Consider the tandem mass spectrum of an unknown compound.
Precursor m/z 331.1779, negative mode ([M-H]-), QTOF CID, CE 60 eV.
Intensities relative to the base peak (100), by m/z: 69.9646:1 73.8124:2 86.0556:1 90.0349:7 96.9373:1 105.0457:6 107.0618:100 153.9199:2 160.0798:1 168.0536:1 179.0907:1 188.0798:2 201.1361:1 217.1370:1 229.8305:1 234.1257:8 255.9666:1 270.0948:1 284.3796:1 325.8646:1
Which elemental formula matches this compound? C17H24N4O3. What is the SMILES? CC1Cc2c(C(=O)N(CCC#N)C3CCOCC3)n[nH]c2C(C)O1.
